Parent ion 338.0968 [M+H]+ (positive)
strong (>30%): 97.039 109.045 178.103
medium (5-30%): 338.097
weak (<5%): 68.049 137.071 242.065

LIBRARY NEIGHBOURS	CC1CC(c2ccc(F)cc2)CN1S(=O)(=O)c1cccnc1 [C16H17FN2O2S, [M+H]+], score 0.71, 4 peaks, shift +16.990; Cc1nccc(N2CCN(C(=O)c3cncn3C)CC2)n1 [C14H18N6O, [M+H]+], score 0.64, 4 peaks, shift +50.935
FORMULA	C15H16FN3O3S
PRECURSOR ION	C15H17FN3O3S+
SMILES	O=S(=O)(Cc1cccc(F)c1)N1CCC(Oc2cccnn2)C1
INSTRUMENT	Orbitrap ID-X
COLLISION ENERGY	NCE 20%
